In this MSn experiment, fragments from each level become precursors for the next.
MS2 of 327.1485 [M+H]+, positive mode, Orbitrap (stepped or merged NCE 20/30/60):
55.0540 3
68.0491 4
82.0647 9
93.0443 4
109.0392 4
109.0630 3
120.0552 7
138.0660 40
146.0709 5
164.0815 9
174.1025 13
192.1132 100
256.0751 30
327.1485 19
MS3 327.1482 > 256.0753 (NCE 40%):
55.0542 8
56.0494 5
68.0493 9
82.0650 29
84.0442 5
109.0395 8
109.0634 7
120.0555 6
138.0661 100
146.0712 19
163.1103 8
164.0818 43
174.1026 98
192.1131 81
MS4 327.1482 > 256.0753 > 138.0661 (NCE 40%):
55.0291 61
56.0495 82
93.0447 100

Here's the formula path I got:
C14H23N4O3S+ -(C4H9N)-> C10H14N3O3S+ -(C4H6O2S)-> C6H8N3O+
Question: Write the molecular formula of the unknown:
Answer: C14H22N4O3S
Question: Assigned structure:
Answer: O=S(=O)(C1CCN(c2nccc(CO)n2)CC1)N1CCCC1
Question: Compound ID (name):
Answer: {2-[4-(pyrrolidine-1-sulfonyl)piperidin-1-yl]pyrimidin-4-yl}methanol
